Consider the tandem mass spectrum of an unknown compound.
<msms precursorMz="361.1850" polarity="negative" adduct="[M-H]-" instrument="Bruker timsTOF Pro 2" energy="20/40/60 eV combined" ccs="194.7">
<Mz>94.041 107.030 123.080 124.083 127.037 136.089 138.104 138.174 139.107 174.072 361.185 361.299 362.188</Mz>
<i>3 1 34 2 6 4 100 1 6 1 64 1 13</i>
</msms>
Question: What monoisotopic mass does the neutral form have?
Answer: 362.1918
Question: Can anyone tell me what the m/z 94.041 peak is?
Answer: C4H4N3-
Question: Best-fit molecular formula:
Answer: C19H24F2N4O
Question: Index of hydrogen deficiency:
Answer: 9
Question: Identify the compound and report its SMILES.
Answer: CCCc1cc(NC(=O)N2CCCC(c3cc(F)ccc3F)C2)n(C)n1
